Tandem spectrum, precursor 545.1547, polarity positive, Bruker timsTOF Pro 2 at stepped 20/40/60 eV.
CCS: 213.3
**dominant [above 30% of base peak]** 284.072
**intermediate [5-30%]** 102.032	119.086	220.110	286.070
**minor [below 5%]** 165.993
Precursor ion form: [2M+Na]+
Predicted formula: C14H15NO2S
How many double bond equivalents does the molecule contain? 8
Elucidated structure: c1(C)cc(CS(=O)(=O)c2ccccn2)ccc1C
What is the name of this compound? 2-[(3,4-dimethylphenyl)methanesulfonyl]pyridine
